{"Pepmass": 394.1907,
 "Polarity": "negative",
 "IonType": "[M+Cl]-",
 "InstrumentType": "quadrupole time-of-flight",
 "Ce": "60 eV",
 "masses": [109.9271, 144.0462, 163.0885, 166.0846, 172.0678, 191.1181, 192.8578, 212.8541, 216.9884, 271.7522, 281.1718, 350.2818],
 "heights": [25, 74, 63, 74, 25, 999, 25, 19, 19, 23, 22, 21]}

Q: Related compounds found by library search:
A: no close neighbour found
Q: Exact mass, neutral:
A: 359.2209
Q: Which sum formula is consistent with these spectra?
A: C20H29N3O3
Q: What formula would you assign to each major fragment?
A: 191.1181 C11H15N2O-; 163.0885 C9H11N2O-; 144.0462 C9H6NO-
Q: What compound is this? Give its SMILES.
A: CCN(CC)C(=O)c1cccc(NC(=O)CNC(=O)C2CCCCC2)c1
Q: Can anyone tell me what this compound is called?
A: 3-[2-(cyclohexylformamido)acetamido]-N,N-diethylbenzamide
